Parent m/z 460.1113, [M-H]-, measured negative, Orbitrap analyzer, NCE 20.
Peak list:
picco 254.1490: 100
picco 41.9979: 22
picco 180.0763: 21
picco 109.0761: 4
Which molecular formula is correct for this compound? C19H25ClFN3O5S. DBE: 8. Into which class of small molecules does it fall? Benzene and substituted derivatives / Halobenzenes. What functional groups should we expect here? sulfone, carbamate, benzene ring, aryl fluoride, aryl chloride. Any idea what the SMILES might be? CCC(C)C(NC(=O)OC(C)(C)C)c1nnc(S(=O)(=O)Cc2c(F)cccc2Cl)o1.
